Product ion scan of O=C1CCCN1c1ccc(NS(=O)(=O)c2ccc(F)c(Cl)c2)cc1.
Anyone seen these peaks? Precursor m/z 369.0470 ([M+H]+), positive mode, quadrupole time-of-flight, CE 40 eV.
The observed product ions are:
69.034	6	C4H5O+
105.070	4
107.061	17	C6H7N2+
117.057	3	C8H7N+
121.077	3	C7H9N2+
132.081	17	C9H10N+
133.079	5
147.092	9	C9H11N2+
148.099	9	C9H12N2+
149.083	3
175.087	100
